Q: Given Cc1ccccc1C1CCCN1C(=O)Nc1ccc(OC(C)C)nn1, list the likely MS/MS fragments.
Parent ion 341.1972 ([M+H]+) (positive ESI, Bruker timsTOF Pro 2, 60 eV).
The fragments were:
77.040	24
79.055	28
83.037	83
84.056	30
91.055	453
94.041	46
95.025	27
103.055	37
105.071	506
112.051	999
115.055	131
117.070	190
119.050	256
128.063	108
129.070	155
130.078	358
138.031	295
143.086	68
145.102	258
160.113	45
CCS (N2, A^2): 185.4
